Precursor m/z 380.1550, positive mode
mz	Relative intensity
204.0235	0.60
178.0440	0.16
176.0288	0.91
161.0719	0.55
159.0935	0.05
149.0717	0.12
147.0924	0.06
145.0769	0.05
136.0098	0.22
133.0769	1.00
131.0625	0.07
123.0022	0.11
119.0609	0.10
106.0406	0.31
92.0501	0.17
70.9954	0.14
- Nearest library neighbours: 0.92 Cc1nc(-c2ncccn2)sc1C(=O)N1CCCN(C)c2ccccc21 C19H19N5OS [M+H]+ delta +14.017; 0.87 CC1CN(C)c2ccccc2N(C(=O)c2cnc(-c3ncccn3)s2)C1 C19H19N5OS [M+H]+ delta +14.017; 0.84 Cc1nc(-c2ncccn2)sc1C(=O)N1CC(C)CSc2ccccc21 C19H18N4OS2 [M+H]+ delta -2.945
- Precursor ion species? [M+H]+
- what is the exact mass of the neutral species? 379.1467
- Possible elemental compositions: C20H21N5OS (+2.7 ppm), C10H25ClF2N7O2P (+3.5 ppm), C22H19F2N3O (-5.0 ppm), C11H27ClFN5O4S (+5.5 ppm); 94 CHNOPSFCl formulas within 10 ppm
- Elemental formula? C20H21N5OS
- Give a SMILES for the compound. Cc1nc(-c2ncccn2)sc1C(=O)N1CC(C)CN(C)c2ccccc21
- Instrument: Bruker timsTOF Pro 2
- Energy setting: 60 eV
- CCS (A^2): 186.8
